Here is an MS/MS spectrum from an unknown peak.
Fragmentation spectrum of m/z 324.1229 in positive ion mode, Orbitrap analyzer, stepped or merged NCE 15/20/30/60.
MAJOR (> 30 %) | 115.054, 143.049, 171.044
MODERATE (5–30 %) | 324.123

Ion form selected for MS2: [M+H]+
Mass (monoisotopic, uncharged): 323.1158
Ion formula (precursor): C19H18NO4+
State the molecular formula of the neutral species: C19H17NO4
Compound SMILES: COc1ccc(NC(=O)C2=Cc3ccccc3OC=C2)c(OC)c1
